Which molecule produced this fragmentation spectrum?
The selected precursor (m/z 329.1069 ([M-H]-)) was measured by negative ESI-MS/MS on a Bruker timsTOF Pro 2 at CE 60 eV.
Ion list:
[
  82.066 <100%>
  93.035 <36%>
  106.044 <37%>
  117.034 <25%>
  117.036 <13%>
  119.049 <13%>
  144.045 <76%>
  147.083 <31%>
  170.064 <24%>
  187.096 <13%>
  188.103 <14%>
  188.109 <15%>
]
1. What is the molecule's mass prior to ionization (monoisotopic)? 330.1150
2. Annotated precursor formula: C16H17N4O2S-
3. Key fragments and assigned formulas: 119.049 C8H7O-, 117.034 C8H5O-, 82.066 C5H8N-
4. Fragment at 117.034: C8H5O-
5. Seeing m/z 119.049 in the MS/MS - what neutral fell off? C8H10N4OS
6. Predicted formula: C16H18N4O2S
7. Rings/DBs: 10
8. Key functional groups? urea, benzene ring, furan
9. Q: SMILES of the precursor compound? o1c(C(C)N(CC)C(=O)Nc2nnc(C)s2)cc2ccccc12
